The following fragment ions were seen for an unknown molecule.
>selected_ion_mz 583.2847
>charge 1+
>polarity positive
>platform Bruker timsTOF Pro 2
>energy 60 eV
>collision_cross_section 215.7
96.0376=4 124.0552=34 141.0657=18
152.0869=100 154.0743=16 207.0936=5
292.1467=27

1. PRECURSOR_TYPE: [2M+H]+
2. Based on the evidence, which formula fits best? C15H18FN3O2
3. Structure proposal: CCN(Cc1cc(=O)n(C)c(=O)n1C)c1ccc(F)cc1
